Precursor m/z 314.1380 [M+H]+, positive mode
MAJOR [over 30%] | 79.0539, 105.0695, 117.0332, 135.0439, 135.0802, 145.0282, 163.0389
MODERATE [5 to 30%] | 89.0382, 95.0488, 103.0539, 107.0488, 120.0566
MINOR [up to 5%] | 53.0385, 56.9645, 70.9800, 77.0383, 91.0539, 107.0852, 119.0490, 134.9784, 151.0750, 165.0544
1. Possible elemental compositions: C13H28ClNOS2 (+2.0 ppm), C18H19NO4 (-2.2 ppm), C12H28NO2PS2 (+2.6 ppm), C9H18F3N7S (+3.4 ppm), C11H19N7O2S (-4.4 ppm); 19 CHNOPSFCl formulas within 5 ppm
2. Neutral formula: C18H19NO4
3. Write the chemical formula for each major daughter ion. 135.0802 C9H11O+, 135.0439 C8H7O2+, 105.0695 C8H9+
4. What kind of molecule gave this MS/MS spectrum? Benzenoids > Phenols
5. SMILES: COc1ccc(CCNC(=O)C=Cc2ccc(O)c(O)c2)cc1
6. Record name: N-Caffeoyl O-methyltyramine
7. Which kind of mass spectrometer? Orbitrap ID-X
8. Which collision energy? NCE 60%
